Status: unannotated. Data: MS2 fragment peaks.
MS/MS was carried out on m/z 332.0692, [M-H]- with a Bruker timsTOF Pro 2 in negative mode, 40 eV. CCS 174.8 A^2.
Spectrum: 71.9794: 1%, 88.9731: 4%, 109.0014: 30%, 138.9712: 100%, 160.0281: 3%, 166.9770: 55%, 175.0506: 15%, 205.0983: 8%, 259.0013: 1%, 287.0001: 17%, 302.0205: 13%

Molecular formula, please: C13H14F3N3O2S. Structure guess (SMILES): COc1ccc(C(C)Nc2nnc(C(F)(F)F)s2)cc1OC.
